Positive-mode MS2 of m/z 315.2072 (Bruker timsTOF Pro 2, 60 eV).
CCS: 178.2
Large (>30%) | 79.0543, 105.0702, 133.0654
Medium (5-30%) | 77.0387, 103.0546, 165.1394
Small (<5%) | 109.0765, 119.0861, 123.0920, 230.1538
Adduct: [M+H]+
Neutral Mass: 314.1994
Precursor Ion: C19H27N2O2+
Fragments: 165.1394 C10H17N2+, 133.0654 C9H9O+, 109.0765 C6H9N2+, 105.0702 C8H9+, 103.0546 C8H7+, 79.0543 C6H7+, 77.0387 C6H5+
Diagnostic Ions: 77.0387 = phenyl
Formula: C19H26N2O2
Rdbe: 8
Groups: amide, lactam, benzene ring, piperidine
Smiles: Cc1ccc(C(=O)N2CCCCC2CN2CCCC2=O)cc1C
